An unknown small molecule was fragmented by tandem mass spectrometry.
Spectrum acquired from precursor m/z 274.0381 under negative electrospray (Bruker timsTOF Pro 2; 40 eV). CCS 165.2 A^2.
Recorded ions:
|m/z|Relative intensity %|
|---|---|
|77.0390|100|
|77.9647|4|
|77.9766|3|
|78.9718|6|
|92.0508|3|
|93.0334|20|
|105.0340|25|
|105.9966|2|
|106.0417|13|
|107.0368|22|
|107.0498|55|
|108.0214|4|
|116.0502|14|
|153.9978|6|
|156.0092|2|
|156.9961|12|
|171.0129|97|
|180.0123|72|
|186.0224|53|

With [M-H]- as the ion type, we get M = 274.0381 + 1.0073 = 275.0454.
Taking C10H13NO6S from the 35 candidates at 10 ppm (-3.6 ppm error, RDBE 5).
Peak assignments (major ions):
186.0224 C7H8NO3S-, loss of C3H4O3
180.0123 C8H6NO2S-, loss of C2H6O4
171.0129 C7H7O3S-, loss of C3H5NO3
107.0498 C7H7O-, loss of C3H5NO5S
105.0340 C7H5O-, loss of C3H7NO5S
93.0334 C6H5O-, loss of C4H7NO5S
77.0390 C6H5-, loss of C4H7NO6S
Structural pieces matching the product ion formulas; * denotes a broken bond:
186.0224 *NS(=O)(=O)c1ccccc1OC
171.0129 *S(=O)(=O)c1ccccc1OC
107.0498 *c1ccccc1OC
105.0340 *c1ccccc1OC
Identification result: (2R)-3-hydroxy-2-(2-methoxybenzenesulfonamido)propanoic acid (C10H13NO6S) with SMILES COc1ccccc1S(=O)(=O)NC(CO)C(=O)O.
Because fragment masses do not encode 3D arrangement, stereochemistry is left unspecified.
